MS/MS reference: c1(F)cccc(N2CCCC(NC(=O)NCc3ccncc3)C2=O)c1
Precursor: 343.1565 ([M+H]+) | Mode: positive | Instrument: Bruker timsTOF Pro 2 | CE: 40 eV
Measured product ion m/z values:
92.0504	100
135.0561	87
189.1023	57
190.0618	68
191.0697	24
204.0772	24
232.1086	63
343.1595	31
